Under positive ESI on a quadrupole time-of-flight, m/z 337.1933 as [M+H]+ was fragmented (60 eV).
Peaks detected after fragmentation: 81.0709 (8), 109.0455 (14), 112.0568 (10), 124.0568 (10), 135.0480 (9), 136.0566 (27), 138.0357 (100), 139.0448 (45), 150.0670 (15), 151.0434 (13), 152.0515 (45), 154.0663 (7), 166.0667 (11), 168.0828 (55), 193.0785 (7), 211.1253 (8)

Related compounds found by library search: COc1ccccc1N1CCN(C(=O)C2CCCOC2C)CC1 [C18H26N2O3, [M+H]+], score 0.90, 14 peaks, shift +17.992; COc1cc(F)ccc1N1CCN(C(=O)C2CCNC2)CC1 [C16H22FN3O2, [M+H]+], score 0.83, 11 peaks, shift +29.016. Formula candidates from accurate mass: C20H29ClO2 (+1.2 ppm), C19H29O3P (+1.8 ppm), C18H25FN2O3 (+3.3 ppm), C15H26F6O (-8.2 ppm); 33 CHNOPSFCl formulas within 10 ppm. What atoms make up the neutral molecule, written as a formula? C18H25FN2O3. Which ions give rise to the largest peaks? 168.0828 C9H11FNO+; 139.0448 C7H6FNO+; 138.0357 C7H5FNO+. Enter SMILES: COc1cc(F)ccc1N1CCN(C(=O)C2CCCOC2C)CC1.
